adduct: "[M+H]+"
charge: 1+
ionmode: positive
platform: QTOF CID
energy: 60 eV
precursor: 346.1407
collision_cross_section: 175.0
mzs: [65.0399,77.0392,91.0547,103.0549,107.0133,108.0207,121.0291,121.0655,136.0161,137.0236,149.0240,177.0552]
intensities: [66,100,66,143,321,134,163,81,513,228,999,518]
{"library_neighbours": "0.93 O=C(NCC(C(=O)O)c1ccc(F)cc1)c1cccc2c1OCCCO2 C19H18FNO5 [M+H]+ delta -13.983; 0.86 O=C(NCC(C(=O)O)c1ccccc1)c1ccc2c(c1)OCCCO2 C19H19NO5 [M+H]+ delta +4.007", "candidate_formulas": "C17H25ClFNOS (+1.4 ppm), C17H19N3O5 (+2.8 ppm), C17H22ClF2NO2 (+7.9 ppm); 62 CHNOPSFCl formulas within 10 ppm", "formula": "C17H19N3O5", "fragments": "177.0552 C10H9O3+, 149.0240 C8H5O3+, 137.0236 C7H5O3+, 121.0655 C8H9O+, 121.0291 C7H5O2+, 107.0133 C6H3O2+, 103.0549 C8H7+, 77.0392 C6H5+", "diagnostic_ions": "77.0392 = phenyl", "rdbe": "10", "smiles": "O=C(NC1COCC1Oc1cn[nH]c1)c1cccc2c1OCCCO2", "name": "N-[(3S,4S)-4-(1H-pyrazol-4-yloxy)oxolan-3-yl]-3,4-dihydro-2H-1,5-benzodioxepine-6-carboxamide"}
